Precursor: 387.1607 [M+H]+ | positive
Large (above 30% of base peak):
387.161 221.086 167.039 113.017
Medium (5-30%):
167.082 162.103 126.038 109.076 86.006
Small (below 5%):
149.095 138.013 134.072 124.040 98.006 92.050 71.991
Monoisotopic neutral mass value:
386.1525
Which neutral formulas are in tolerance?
C18H22N6O2S (+2.4 ppm), C16H24FN4O4P (+3.9 ppm), C14H28ClFN4O3S (-5.3 ppm), C10H21ClF2N10O2 (+7.4 ppm), C18H19FN6O3 (+8.2 ppm); 113 CHNOPSFCl formulas within 10 ppm
Formula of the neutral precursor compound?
C18H22N6O2S
rdbe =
11
Proposed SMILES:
C1(Oc2ccc(C(=O)N(C)C)cn2)CCN(c2nn3cc(C)nc3s2)CC1
Library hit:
N,N-dimethyl-6-[(1-{6-methylimidazo[2,1-b][1,3,4]thiadiazol-2-yl}piperidin-4-yl)oxy]pyridine-3-carboxamide
Instrument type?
Bruker timsTOF Pro 2
Energy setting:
20/40/60 eV combined
Collision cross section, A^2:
182.8
